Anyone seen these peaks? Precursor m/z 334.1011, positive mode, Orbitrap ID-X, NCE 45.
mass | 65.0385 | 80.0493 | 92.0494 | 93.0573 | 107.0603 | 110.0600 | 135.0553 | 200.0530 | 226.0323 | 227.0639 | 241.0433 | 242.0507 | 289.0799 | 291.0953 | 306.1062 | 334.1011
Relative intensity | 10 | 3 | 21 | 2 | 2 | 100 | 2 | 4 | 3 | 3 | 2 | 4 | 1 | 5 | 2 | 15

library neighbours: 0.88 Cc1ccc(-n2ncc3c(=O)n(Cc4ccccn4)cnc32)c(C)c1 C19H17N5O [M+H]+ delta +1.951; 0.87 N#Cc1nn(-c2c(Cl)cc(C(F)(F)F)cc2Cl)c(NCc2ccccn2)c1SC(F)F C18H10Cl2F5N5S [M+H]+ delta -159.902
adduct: [M+H]+
candidate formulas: C19H15N3OS (+0.7 ppm), C10H19Cl2F2N5O (+1.1 ppm), C12H25Cl2NO3S (+1.8 ppm), C10H21ClFN3O4S (+3.9 ppm), C24H12FN (-4.7 ppm); 38 CHNOPSFCl formulas within 5 ppm
formula: C19H15N3OS
fragments: 242.0507 C13H10N2OS+; 227.0639 C13H11N2S+; 92.0494 C6H6N+; 80.0493 C5H6N+
smiles: c1cc(C)ccc1-c1csc2c(=O)n(Cc3ccccn3)cnc12
name: 7-(4-METHYLPHENYL)-3-[(PYRIDIN-2-YL)METHYL]-3H,4H-THIENO[3,2-D]PYRIMIDIN-4-ONE
